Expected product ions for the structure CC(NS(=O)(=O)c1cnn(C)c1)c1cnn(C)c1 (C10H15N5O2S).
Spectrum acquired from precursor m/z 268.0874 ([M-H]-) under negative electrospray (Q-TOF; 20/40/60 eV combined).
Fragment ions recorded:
# MINOR [≤ 5 %]
63.9628 [O2S-],186.0361 [C6H8N3O2S-]
# INTERMEDIATE [5–30 %]
145.0066 [C4H5N2O2S-]
# DOMINANT [> 30 %]
77.9662 [NO2S-],81.0464 [C4H5N2-],160.0181 [C4H6N3O2S-],268.0882 [C10H14N5O2S-]
CCS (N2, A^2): 162.0
